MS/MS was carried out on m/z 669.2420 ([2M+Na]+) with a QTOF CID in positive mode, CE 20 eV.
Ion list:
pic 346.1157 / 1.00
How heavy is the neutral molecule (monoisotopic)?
323.1270
Give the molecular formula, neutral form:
C18H17N3O3
Degree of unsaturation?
12
